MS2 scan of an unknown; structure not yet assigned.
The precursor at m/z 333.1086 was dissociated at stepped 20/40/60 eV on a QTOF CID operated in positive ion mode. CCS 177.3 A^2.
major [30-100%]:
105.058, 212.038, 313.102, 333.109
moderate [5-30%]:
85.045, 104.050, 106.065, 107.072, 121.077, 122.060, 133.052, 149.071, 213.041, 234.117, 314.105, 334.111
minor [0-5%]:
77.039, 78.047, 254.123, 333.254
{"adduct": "[M+H]+", "precursor_ion": "C14H19F2N2O3S+", "neutral_losses": "FH (hydrogen fluoride) to 313.102", "diagnostic_ions": "77.039 = phenyl", "formula": "C14H18F2N2O3S", "rdbe": "6", "smiles": "Cc1ccc(C(=O)NCC2CC(F)(F)C2)cc1NS(C)(=O)=O"}
